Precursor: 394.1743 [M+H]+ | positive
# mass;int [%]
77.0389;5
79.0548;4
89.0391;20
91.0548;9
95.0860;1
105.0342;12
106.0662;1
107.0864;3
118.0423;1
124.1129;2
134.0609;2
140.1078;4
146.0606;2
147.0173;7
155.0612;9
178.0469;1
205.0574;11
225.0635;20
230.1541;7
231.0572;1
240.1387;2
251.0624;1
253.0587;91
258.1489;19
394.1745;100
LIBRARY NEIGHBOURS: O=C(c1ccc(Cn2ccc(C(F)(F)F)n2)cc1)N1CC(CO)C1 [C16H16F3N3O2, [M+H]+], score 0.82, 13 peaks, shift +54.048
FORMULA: C20H22F3N3O2
DIAGNOSTIC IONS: 77.0389 = phenyl
SMILES: O=C(c1ccc(Cn2ccc(C(F)(F)F)n2)cc1)N1CCC2(CO)CCCC12
INSTRUMENT: Bruker timsTOF Pro 2
COLLISION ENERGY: 20/40/60 eV combined
CCS: 197.6
